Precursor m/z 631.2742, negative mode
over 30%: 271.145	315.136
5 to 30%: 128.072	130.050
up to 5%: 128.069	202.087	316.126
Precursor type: [2M-H]-
What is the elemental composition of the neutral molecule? C17H20N2O4
Report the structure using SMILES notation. Cc1cccc2c(CCC(=O)N3CCOCC3C(=O)O)c[nH]c12
Instrument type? Bruker timsTOF Pro 2
Collision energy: 40 eV
Collision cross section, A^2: 235.7
